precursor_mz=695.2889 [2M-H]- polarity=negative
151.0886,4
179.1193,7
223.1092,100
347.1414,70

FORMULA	C18H21FN2O4
SMILES	O=C(O)C1CCC(C(=O)N2CCOc3ccc(F)cc3C2)N1C1CC1
INSTRUMENT	Bruker timsTOF Pro 2
COLLISION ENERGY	stepped 20/40/60 eV
CCS	257.9
